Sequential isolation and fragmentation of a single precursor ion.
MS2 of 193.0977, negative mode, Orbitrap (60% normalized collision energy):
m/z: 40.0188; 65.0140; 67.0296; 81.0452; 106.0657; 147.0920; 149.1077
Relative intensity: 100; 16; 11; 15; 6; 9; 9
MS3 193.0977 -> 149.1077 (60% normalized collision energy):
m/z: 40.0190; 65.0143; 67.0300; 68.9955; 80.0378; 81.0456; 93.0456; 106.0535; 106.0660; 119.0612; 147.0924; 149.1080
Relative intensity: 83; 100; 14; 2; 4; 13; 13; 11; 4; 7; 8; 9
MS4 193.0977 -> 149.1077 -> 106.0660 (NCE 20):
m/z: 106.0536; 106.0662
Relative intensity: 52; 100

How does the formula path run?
C10H13N2O2- -(CO2)-> C9H13N2- -(C2H5N)-> C7H8N-
{"adduct": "[M-H]-", "formula": "C10H14N2O2", "smiles": "O=C(O)c1cc(C2CCCCC2)[nH]n1", "name": "3-cyclohexyl-1H-pyrazole-5-carboxylic acid"}
